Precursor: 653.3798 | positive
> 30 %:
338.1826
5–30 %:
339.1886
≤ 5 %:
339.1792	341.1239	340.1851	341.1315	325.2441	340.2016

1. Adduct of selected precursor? [2M+Na]+
2. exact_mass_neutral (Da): 315.1947
3. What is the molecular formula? C18H25N3O2
4. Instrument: Bruker timsTOF Pro 2
5. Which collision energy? 20 eV
6. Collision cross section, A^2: 249.1
